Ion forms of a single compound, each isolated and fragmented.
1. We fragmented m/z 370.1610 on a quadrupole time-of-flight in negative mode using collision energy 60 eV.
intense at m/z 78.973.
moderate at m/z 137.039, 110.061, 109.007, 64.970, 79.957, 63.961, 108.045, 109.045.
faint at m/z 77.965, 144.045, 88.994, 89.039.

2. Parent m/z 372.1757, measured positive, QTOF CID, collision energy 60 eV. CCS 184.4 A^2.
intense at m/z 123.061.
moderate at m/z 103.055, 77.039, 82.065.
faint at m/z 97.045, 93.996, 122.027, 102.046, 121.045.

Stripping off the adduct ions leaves 371.1683 from 370.1610 as [M-H]-, 371.1684 from 372.1757 as [M+H]+.
Top-ranked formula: C17H26FN3O3S. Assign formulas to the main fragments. from the [M-H]- precursor, 137.039 C3H9N2O2S-, 110.061 C6H8NO-, 109.007 CH5N2O2S-, 78.973 HNO2S-, 64.970 HO2S-. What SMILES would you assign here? c1cc(CNC(=O)C2CCN(S(=O)(=O)N(C)CC)CC2)cc(F)c1C.
